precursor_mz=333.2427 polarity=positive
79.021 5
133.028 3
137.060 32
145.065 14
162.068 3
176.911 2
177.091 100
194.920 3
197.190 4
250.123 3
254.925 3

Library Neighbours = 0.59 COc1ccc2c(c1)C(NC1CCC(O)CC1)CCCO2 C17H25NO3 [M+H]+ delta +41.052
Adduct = [M+H-H2O]+
Candidate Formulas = C21H34O4 (+0.8 ppm), C14H34N6O2S (-1.2 ppm), C12H28F2N10 (-1.9 ppm), C15H35N4O3P (+3.7 ppm); 10 CHNOPSFCl formulas within 5 ppm
Formula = C21H34O4
Fragments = 197.190 C13H25O+; 177.091 C11H13O2+; 162.068 C10H10O2+; 145.065 C10H9O+; 137.060 C8H9O2+
Class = Phenols / Methoxyphenols
Groups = ketone; phenol; alcohol; methoxy; benzene ring; long alkyl chain
Smiles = CCCCCCCCCC(O)CC(=O)CCc1ccc(O)c(OC)c1
Name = 10-Gingerol
Reported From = Zingiber officinale, Zingiber zerumbet
Instrument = Orbitrap ID-X
Collision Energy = 20% (normalized)
